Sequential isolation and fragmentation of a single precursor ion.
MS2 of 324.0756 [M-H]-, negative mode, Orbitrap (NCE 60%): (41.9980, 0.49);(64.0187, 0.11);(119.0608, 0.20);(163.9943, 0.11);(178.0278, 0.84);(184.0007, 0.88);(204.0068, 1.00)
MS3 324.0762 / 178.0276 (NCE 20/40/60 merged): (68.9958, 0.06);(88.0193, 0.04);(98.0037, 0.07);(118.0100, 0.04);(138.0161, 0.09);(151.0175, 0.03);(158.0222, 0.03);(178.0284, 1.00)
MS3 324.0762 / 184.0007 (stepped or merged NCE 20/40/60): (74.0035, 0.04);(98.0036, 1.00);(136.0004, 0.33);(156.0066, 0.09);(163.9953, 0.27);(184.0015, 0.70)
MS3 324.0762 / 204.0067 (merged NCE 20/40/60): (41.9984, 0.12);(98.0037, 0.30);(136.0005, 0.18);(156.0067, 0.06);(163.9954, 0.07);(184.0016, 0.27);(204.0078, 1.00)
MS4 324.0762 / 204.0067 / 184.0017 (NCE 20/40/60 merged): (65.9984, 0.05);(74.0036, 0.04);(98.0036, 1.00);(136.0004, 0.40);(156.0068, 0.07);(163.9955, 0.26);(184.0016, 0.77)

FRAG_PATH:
C15H10F4N3O-, minus C8H6N2O gives C7H4F4N-
C15H10F4N3O-, minus C7H9FN2 gives C8HF3NO-
C15H10F4N3O-, minus C7H8N2 gives C8H2F4NO-, minus FH gives C8HF3NO-
{"formula": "C15H11F4N3O", "smiles": "O=C(Nc1ccc(F)c(C(F)(F)F)c1)c1cc(C2CC2)ncn1"}
